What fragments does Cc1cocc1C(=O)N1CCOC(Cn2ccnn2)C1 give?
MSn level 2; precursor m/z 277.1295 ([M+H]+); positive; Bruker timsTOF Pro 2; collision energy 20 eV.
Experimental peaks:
over 30%: [109.0288 [C6H5O2+]]
5 to 30%: [153.0549 [C8H9O3+] 208.0975 [C11H14NO3+] 277.1300 [C13H17N4O3+]]
up to 5%: [152.0713 [C8H10NO2+] 249.1237]
CCS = 160.7
